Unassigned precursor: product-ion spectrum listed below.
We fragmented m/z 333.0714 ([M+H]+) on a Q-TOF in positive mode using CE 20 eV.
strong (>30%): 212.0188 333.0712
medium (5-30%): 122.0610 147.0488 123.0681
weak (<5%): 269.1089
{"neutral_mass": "332.0631", "precursor_ion": "C16H14FN2O3S+", "formula": "C16H13FN2O3S", "groups": "phenol; aniline nitrogen; sulfonamide; benzene ring; pyridine; aryl fluoride", "smiles": "Cc1cccc(O)c1NS(=O)(=O)c1ccc(F)c2ncccc12"}
